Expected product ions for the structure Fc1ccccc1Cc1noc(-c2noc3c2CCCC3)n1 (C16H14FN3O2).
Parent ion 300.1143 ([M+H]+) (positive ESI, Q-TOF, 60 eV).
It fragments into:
135.049	63
122.041	21
109.046	999	C7H6F+
89.040	36
83.031	319
